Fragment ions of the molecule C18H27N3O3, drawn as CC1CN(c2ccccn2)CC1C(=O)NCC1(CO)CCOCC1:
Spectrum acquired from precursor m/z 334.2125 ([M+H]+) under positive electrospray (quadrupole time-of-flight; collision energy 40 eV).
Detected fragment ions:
strong (>30%): 189.103
medium (5-30%): 161.108 171.093 334.214
weak (<5%): 107.062 174.080 188.119
